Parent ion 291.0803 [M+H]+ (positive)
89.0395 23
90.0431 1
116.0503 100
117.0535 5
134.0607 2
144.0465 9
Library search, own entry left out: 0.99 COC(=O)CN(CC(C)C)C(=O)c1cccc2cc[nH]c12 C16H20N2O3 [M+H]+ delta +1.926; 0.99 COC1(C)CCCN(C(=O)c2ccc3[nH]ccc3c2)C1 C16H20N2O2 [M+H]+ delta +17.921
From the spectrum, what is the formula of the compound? C14H14N2O3S
Tentative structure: O=C(NC1(C(=O)O)CCSC1)c1cccc2[nH]ccc12
Best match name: 3-(1H-indole-4-amido)thiolane-3-carboxylic acid
Instrument: Bruker timsTOF Pro 2
Energy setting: 60 eV
Collision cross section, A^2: 162.7
